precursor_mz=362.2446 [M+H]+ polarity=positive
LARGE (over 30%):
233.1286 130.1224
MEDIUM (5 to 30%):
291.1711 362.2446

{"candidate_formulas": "C17H32FN3O4 (-1.0 ppm), C20H31N3O3 (+2.2 ppm), C18H33F2N3S (+2.8 ppm), C15H32ClN7O (+4.5 ppm); 9 CHNOPSFCl formulas within 5 ppm", "formula": "C20H31N3O3", "fragments": "291.1711 C16H23N2O3+, 233.1286 C13H17N2O2+, 130.1224 C7H16NO+", "smiles": "COc1ccccc1N1CCC(NC(=O)N2CCCC2CC(C)O)CC1", "instrument": "Orbitrap ID-X", "collision_energy": "NCE 20%"}
